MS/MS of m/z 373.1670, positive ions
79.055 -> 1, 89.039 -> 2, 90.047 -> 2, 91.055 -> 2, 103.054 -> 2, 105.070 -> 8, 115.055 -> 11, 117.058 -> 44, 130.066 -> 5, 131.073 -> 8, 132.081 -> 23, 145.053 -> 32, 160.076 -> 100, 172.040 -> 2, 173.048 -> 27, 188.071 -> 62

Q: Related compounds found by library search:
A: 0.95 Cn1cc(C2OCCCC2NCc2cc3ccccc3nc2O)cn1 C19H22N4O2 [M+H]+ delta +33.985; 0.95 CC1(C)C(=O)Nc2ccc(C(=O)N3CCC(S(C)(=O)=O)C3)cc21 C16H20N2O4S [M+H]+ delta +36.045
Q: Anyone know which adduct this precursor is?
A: [M+H]+
Q: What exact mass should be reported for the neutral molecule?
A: 372.1586
Q: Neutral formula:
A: C22H20N4O2
Q: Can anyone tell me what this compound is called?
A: 3,3-dimethyl-2-oxo-N-[(5-phenylpyrimidin-2-yl)methyl]-2,3-dihydro-1H-indole-5-carboxamide
Q: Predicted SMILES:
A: CC1(C)C(=O)Nc2ccc(C(=O)NCc3ncc(-c4ccccc4)cn3)cc21
Q: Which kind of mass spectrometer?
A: Bruker timsTOF Pro 2
Q: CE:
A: 60 eV
Q: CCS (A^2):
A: 203.2
